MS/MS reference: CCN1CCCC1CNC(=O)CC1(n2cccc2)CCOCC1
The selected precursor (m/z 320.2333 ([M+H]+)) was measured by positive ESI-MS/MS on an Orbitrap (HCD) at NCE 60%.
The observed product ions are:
mz,intensity,formula
112.112,999,C7H14N+
150.091,345,C9H12NO+
193.145,245,
120.081,241,C8H10N+
84.081,230,C5H10N+
58.065,220,C3H8N+
155.118,121,C8H15N2O+
68.049,100,C4H6N+
221.139,76,
69.044,67,
206.116,61,C12H16NO2+
125.107,59,C7H13N2+
253.192,57,C14H25N2O2+
127.086,50,C6H11N2O+
98.096,49,C6H12N+
223.180,44,C13H23N2O+
